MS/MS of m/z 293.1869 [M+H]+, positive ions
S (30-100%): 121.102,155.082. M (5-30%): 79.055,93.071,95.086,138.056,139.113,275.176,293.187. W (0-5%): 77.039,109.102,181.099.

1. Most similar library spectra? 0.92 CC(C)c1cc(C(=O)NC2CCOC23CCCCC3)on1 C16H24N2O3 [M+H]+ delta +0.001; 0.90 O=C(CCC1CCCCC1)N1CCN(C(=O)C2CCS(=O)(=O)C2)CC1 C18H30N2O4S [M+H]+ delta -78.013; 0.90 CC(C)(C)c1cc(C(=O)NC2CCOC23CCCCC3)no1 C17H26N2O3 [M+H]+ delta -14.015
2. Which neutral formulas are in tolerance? C13H25FN2O4 (-0.7 ppm), C16H24N2O3 (+3.2 ppm), C14H21FN6 (-5.3 ppm), C9H21FN8O2 (+8.5 ppm), C16H27ClF2 (+9.2 ppm); 14 CHNOPSFCl formulas within 10 ppm
3. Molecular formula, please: C16H24N2O3
4. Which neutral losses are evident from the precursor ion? H2O (water) to 275.176
5. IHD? 6
6. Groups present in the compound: amide
7. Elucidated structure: CC(C)c1cc(C(=O)NC2CCOC23CCCCC3)no1
8. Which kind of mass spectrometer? Bruker timsTOF Pro 2
9. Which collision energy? 20 eV
10. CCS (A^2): 173.0
